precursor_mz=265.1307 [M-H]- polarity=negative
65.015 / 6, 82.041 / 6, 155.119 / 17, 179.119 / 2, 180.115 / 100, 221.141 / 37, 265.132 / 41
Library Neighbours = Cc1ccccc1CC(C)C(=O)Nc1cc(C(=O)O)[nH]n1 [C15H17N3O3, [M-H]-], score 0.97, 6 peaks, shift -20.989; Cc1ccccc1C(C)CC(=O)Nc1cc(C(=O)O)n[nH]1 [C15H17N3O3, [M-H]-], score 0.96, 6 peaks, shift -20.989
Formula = C12H18N4O3
Smiles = CCC1C(C(=O)Nc2cc(C(=O)O)[nH]n2)CCN1C
Instrument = Bruker timsTOF Pro 2
Collision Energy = 20 eV
Ccs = 162.0
